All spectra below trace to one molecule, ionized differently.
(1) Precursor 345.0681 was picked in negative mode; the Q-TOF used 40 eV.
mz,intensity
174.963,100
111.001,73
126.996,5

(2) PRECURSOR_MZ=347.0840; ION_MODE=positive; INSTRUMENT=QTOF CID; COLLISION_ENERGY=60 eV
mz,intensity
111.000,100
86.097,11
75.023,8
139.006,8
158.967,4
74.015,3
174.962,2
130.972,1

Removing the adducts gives 346.0754 from 345.0681 as [M-H]-; 346.0767 from 347.0840 as [M+H]+.
formula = C14H19ClN2O4S
fragments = from the [M+H]+ precursor, 158.967 C6H4ClOS+, 111.000 C6H4Cl+, 86.097 C5H12N+, 75.023 C6H3+, 74.015 C6H2+
smiles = CC1(C)CC1NC(=O)C(CO)NS(=O)(=O)c1ccc(Cl)cc1
